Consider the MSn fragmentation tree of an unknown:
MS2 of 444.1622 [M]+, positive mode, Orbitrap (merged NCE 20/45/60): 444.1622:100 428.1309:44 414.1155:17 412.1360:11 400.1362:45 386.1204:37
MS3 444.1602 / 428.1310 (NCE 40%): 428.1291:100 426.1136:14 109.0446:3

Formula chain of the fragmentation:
C27H23FNO4+, minus CH4 gives C26H19FNO4+
So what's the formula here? C27H23FNO4+. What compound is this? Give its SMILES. C(c1ccccc1F)c1c2[n+](cc3c(OC)c(OC)ccc13)CCc1cc3c(cc1-2)OCO3.
